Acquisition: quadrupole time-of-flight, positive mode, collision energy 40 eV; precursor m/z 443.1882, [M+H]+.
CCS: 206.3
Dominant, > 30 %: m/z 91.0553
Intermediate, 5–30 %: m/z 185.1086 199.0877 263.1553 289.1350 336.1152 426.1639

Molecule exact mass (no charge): 442.1805. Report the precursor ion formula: C26H24FN4O2+. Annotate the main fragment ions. 426.1639 C26H21FN3O2+, 336.1152 C19H15FN3O2+. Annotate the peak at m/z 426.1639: C26H21FN3O2+. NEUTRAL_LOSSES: H3N (ammonia) to 426.1639. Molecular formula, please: C26H23FN4O2. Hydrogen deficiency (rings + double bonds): 17. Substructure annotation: amide, benzene ring, pyrazole, aryl fluoride. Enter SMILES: Cc1ccc(-c2nn(Cc3ccccc3)cc2C(=O)Nc2ccc(F)c(C(N)=O)c2)cc1C.
